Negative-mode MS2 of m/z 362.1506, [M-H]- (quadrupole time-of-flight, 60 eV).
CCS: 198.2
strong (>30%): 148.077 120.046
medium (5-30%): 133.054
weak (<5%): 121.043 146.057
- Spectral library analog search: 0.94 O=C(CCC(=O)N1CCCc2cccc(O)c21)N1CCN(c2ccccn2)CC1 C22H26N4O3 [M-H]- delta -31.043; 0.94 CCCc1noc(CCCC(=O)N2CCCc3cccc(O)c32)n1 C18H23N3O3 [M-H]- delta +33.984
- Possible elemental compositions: C18H25ClF3NO (+0.5 ppm), C21H21N3O3 (-1.1 ppm), C16H21F4N3O2 (+2.4 ppm), C15H26ClF4NO2 (-2.6 ppm); 69 CHNOPSFCl formulas within 10 ppm
- Formula: C21H21N3O3
- Precursor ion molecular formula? C21H20N3O3-
- Which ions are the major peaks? 148.077 C9H10NO-; 133.054 C8H7NO-; 120.046 C7H6NO-
- Precursor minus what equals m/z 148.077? C12H10N2O2
- Proposed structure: O=C(CCCc1nnc(-c2ccccc2)o1)N1CCCc2cccc(O)c21
